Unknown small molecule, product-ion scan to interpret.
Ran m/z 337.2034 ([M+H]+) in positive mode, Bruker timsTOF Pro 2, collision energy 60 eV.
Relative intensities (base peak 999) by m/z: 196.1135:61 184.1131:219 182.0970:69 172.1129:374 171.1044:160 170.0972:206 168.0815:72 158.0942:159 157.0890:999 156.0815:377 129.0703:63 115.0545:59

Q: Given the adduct [M+H]+, what is the neutral mass? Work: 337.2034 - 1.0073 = 336.1961 Da.
formula_candidates=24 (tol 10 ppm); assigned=C20H24N4O; error=+3.3 ppm; rdbe=11
What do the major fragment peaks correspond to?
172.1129 C12H14N+, loss of C8H11N3O
171.1044 C12H13N+, loss of C8H12N3O
170.0972 C12H12N+, loss of C8H13N3O
168.0815 C12H10N+, loss of C8H15N3O
157.0890 C11H11N+, loss of C9H14N3O
156.0815 C11H10N+, loss of C9H15N3O
129.0703 C10H9+, loss of C10H16N4O
115.0545 C9H7+, loss of C11H18N4O
Fragment-to-structure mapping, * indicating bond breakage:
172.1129 *CCc1cn(C)c2cc(C)ccc12
171.1044 *CCc1cn(C)c2cc(C)ccc12
170.0972 *CCc1cn(C)c2cc(C)ccc12
157.0890 *Cc1cn(C)c2cc(C)ccc12
This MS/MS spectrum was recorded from Cc1ccc2c(CCNC(=O)c3ccnn3C3CCC3)cn(C)c2c1, which has the formula C20H24N4O.
